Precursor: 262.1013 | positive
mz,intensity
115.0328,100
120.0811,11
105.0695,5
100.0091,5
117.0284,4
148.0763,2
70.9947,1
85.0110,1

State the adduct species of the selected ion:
[M+H]+
From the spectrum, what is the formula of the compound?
C13H15N3OS
Name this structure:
N-(2,4-dimethylphenyl)-4-ethyl-1,2,3-thiadiazole-5-carboxamide
Output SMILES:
CCc1nnsc1C(=O)Nc1ccc(C)cc1C
Which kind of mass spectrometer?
Bruker timsTOF Pro 2
Collision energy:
40 eV
Collision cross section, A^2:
157.5
